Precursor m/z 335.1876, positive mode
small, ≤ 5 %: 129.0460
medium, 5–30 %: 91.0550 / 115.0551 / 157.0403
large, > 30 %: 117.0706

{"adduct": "[M+H]+", "formula": "C20H22N4O", "diagnostic_ions": "91.0550 = benzyl/tropylium", "groups": "amide; tertiary amine; benzene ring", "smiles": "CN(C)Cc1ccc(CCNC(=O)c2ccc3nccnc3c2)cc1", "instrument": "Bruker timsTOF Pro 2", "collision_energy": "40 eV", "ccs": "174.1"}
